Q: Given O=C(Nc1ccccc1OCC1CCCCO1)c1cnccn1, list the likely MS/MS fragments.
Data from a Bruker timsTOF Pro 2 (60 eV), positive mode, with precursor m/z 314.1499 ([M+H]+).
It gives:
+++, 30-100%: m/z 81.071 [C6H9+]	79.055 [C6H7+]	198.066	79.030 [C4H3N2+]	170.073 [C10H8N3+]	77.039 [C6H5+]
++, 5-30%: m/z 116.052 [C8H6N+]	99.081 [C6H11O+]
